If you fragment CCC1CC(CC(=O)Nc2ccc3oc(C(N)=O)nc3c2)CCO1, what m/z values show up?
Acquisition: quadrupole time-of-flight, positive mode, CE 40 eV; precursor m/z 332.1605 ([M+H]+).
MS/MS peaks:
"Peak m/z","Intensity","label"
"95.0859","23","C7H11+"
"109.1016","11","C8H13+"
"111.0810","17","C7H11O+"
"133.0404","100","C7H5N2O+"
"135.0554","12","C7H7N2O+"
"161.0350","30","C8H5N2O2+"
"178.0618","21","C8H8N3O2+"
"204.0414","15","C9H6N3O3+"
